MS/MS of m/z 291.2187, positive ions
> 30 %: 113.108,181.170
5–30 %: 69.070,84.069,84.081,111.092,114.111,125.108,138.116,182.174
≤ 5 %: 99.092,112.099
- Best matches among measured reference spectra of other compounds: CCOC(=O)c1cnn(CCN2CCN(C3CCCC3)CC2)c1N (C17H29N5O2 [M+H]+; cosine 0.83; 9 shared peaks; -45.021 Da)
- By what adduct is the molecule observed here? [M+H]+
- Candidate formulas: C16H26N4O (+2.6 ppm), C14H31N2O2P (-3.1 ppm), C15H30O5 (+7.2 ppm), C9H23FN10 (+7.9 ppm); 8 CHNOPSFCl formulas within 10 ppm
- What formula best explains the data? C16H26N4O
- Key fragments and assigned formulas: 181.170 C11H21N2+, 113.108 C6H13N2+, 84.081 C5H10N+
- What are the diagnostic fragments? 69.070 = prenyl cation
- Which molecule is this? 1-[1-(3-cyclopropyl-1,2,4-oxadiazol-5-yl)ethyl]-4-(3-methylbut-2-en-1-yl)piperazine
- Write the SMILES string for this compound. CC(c1nc(C2CC2)no1)N1CCN(CC=C(C)C)CC1
- Instrument: Bruker timsTOF Pro 2
- Which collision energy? 40 eV
- CCS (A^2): 175.1
